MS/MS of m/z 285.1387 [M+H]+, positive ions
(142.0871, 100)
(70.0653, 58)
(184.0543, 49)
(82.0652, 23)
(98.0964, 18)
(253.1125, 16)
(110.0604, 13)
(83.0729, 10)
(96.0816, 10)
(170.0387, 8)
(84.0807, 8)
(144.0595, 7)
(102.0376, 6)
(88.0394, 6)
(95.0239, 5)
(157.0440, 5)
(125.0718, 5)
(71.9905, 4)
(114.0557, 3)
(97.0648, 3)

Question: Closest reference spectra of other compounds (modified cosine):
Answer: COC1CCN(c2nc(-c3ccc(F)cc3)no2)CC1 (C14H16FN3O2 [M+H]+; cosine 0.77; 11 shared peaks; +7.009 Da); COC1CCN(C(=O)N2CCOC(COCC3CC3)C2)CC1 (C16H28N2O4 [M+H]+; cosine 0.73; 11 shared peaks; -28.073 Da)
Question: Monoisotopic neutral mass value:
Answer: 284.1307
Question: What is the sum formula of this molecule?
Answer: C12H20N4O2S
Question: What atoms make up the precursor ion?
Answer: C12H21N4O2S+
Question: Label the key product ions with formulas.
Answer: 253.1125 C11H17N4OS+, 142.0871 C7H12NO2+, 98.0964 C6H12N+, 82.0652 C5H8N+, 70.0653 C4H8N+
Question: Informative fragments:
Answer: 84.0807 = tetrahydropyridinium (piperidine type)
Question: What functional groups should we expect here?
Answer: methoxy, carbamate, piperidine
Question: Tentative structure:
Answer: COC(=O)N1CCCC(Nc2nc(C(C)C)ns2)C1
Question: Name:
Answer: methyl 3-{[3-(propan-2-yl)-1,2,4-thiadiazol-5-yl]amino}piperidine-1-carboxylate
Question: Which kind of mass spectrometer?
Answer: Bruker timsTOF Pro 2
Question: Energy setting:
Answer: 40 eV
Question: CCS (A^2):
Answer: 162.1
